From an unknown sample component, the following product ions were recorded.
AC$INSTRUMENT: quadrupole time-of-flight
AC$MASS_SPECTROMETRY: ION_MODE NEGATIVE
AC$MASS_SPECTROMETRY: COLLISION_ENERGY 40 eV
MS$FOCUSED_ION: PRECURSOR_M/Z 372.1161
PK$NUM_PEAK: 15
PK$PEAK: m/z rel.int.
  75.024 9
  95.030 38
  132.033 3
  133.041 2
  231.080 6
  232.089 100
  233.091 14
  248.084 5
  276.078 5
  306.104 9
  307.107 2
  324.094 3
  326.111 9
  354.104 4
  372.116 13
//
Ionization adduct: [M-H]-. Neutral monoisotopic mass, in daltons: 373.1227. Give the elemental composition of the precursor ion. C22H15FN3O2-. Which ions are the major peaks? 354.104 C22H13FN3O-, 326.111 C21H13FN3-, 276.078 C16H10N3O2-, 95.030 C6H4F-, 75.024 C6H3-. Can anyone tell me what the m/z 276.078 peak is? C16H10N3O2-. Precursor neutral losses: H2O (water) to 354.104. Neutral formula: C22H16FN3O2. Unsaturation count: 16. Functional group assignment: amide; benzene ring; aryl fluoride. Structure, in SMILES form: c12ccccc1nc(O)c(-c1ccc(C)cc1NC(=O)c1ccccc1F)n2.
